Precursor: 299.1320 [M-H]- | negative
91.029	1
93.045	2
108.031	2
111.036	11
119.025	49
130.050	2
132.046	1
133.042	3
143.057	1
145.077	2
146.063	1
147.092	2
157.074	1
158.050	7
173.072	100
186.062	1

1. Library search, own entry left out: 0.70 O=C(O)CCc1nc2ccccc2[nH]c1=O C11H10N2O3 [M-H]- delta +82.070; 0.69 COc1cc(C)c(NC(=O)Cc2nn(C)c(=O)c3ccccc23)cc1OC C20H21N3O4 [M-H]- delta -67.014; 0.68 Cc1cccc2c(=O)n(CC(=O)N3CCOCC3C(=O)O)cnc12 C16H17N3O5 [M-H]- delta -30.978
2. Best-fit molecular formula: C16H17FN4O
3. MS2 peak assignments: 173.072 C10H9N2O-; 158.050 C9H6N2O-; 119.025 C6H3N2O-; 111.036 C5H4FN2-
4. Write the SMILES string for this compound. CC1CN(c2ccccn2)CC1C(=O)Nc1ccncc1F
5. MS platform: Bruker timsTOF Pro 2
6. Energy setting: 40 eV
7. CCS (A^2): 174.0
